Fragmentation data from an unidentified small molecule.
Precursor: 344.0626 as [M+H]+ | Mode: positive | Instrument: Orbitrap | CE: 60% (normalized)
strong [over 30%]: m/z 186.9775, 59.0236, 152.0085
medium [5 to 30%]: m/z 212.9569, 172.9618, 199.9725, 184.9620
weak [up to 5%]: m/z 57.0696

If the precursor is [M+H]+, then M = 344.0626 - 1.0073 = 343.0553 Da.
Formula: C14H15ClFN3O2S, -1.3 ppm, RDBE 8 (one of 54 candidates at 5 ppm).
Assign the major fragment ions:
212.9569 C9H3ClFOS+, loss of C5H13N3O
199.9725 C8H4ClFNS+, loss of C6H12N2O2
186.9775 C8H5ClFS+, loss of C6H11N3O2
184.9620 C8H3ClFS+, loss of C6H13N3O2
152.0085 C8H5FS+, loss of C6H11ClN3O2
59.0236 CH3N2O+, loss of C13H13ClFNOS
57.0696 C4H9+, loss of C10H7ClFN3O2S; butyl cation
Structural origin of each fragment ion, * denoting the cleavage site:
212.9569 *C(=O)c1sc2cc(F)ccc2c1Cl
186.9775 *c1sc2cc(F)ccc2c1Cl
184.9620 *c1sc2cc(F)ccc2c1Cl
152.0085 *c1sc2cc(F)ccc2c1*
Note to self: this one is CCCCNC(=O)NNC(=O)c1sc2cc(F)ccc2c1Cl, C14H15ClFN3O2S.
